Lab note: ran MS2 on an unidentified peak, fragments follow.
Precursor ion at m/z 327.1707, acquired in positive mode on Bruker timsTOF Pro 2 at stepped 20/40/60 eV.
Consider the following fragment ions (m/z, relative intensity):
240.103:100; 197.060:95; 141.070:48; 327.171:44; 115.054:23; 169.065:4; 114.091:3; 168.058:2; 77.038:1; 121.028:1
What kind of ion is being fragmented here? [M+H]+
Neutral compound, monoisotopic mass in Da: 326.1630
Annotated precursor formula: C19H23N2O3+
What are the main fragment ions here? 240.103 C15H14NO2+; 197.060 C13H9O2+; 169.065 C12H9O+; 141.070 C11H9+
The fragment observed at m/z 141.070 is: C11H9+
Which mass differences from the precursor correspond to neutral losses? C4H9NO (morpholine) to 240.103
Formula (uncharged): C19H22N2O3
Degree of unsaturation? 10
Annotated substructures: amide, tertiary amine, benzene ring, morpholine
Q: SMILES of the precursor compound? O=C(NCCN1CCOCC1)c1ccc(Oc2ccccc2)cc1
